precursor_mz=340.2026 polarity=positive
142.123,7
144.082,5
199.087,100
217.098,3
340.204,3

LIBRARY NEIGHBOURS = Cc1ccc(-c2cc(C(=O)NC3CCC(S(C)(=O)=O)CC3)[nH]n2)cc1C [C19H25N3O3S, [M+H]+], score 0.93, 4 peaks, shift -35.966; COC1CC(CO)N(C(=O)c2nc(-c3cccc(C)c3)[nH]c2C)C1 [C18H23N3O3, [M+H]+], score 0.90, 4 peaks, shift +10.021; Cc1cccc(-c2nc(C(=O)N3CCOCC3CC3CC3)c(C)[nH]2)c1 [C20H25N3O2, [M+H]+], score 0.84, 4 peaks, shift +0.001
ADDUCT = [M+H]+
FORMULA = C20H25N3O2
PRECURSOR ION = C20H26N3O2+
SMILES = Cc1ccc(-c2cc(C(=O)N3CCC4(CCCOC4)C3)[nH]n2)cc1C
INSTRUMENT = Bruker timsTOF Pro 2
COLLISION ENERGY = 40 eV
CCS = 190.1
